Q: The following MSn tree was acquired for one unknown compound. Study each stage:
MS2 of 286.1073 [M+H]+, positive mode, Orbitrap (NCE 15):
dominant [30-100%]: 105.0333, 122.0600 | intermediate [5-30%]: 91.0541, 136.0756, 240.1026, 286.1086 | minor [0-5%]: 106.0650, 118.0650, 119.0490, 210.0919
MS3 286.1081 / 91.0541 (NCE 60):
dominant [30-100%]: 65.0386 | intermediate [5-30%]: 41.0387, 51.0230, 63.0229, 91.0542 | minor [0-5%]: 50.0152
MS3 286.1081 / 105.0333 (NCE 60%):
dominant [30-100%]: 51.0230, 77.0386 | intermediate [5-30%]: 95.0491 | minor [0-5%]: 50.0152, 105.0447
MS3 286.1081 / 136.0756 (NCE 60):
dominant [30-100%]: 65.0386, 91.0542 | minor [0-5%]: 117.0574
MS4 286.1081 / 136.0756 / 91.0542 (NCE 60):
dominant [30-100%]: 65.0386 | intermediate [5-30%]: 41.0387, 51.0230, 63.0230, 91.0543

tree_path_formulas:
C16H16NO4+, minus C9H9NO4 gives C7H7+
C16H16NO4+, minus C9H11NO3 gives C7H5O+
C16H16NO4+, minus C8H6O3 gives C8H10NO+, minus CH3NO gives C7H7+
Question: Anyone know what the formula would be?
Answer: C16H15NO4
Question: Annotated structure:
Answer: O=C(NC(c1ccccc1)C(O)C(=O)O)c1ccccc1
